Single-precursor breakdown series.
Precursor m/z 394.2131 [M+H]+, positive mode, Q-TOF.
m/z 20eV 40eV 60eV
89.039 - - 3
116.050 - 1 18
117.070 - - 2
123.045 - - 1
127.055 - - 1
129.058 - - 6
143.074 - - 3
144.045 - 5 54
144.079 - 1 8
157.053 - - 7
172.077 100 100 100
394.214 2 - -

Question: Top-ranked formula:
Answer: C23H27N3O3
Question: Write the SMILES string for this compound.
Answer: CCn1cc(C(=O)N2CCC(NC(=O)c3cc(C)oc3C)CC2)c2ccccc21
